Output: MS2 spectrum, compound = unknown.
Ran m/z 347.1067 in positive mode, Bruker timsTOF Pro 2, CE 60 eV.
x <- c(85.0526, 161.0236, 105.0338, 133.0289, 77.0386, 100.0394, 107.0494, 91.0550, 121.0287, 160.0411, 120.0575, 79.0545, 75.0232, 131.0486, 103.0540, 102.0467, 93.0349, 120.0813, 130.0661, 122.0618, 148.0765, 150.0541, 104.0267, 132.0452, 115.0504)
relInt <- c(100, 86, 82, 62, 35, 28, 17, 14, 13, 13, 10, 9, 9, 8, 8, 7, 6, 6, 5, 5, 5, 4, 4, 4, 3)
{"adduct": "[M+H]+", "neutral_mass": "346.0987", "fragments": "161.0236 C9H5O3+; 133.0289 C8H5O2+; 105.0338 C7H5O+; 85.0526 C4H7NO+; 77.0386 C6H5+", "formula": "C17H18N2O4S", "rdbe": "10", "smiles": "NC(=O)c1cccc(OCC(=O)NCCS(=O)c2ccccc2)c1"}
